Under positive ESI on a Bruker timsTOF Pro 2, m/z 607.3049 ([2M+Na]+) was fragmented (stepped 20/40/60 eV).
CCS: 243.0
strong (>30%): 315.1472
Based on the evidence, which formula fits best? C19H20N2O
Label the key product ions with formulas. 315.1472 C19H20N2NaO+
Rings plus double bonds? 11
